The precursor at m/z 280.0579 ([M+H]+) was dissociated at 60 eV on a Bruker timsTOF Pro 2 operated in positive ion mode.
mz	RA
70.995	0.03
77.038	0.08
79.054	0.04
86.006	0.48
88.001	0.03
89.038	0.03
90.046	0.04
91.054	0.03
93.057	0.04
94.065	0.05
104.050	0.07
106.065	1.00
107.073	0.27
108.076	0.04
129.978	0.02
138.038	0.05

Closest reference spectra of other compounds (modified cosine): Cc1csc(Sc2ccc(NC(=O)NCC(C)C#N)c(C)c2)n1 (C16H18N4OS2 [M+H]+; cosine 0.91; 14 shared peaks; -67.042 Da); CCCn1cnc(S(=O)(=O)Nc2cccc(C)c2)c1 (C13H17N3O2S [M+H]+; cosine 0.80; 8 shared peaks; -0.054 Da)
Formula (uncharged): C12H13N3OS2
Groups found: urea; benzene ring; thiazole
SMILES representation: c1sc(Sc2ccc(NC(N)=O)c(C)c2)nc1C
